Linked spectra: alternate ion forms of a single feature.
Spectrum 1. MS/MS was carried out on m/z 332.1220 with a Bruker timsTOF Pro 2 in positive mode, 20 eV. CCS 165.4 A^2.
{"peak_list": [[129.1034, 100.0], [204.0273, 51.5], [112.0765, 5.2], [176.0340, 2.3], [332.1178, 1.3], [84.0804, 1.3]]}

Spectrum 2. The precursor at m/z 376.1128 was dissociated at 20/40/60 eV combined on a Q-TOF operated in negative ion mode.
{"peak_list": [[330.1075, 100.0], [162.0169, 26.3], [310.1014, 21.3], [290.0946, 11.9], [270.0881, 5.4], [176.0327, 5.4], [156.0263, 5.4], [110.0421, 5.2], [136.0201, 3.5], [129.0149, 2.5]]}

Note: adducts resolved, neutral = 331.1147 from 332.1220 as [M+H]+, 331.1146 from 376.1128 as [M+HCOO]-.
formula: C14H16F3N3O3
fragments: from the [M+HCOO]- precursor, 330.1075 C14H15F3N3O3-, 310.1014 C14H14F2N3O3-, 290.0946 C14H13FN3O3-, 270.0881 C14H12N3O3-, 162.0169 C6H3F3NO-
name: 1-{2-[2-oxo-5-(trifluoromethyl)-1,2-dihydropyridin-1-yl]acetyl}piperidine-3-carboxamide
smiles: NC(=O)C1CCCN(C(=O)Cn2cc(C(F)(F)F)ccc2=O)C1
